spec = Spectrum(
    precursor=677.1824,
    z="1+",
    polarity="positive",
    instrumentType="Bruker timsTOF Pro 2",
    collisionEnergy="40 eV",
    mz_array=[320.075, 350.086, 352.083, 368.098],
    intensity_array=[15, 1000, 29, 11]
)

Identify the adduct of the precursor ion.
[2M+Na]+
Which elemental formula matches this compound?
C15H21NO3S2
DBE:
6
Please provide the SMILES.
CC1(S(=O)(=O)N2CCC3(CC2)OCCc2ccsc23)CC1
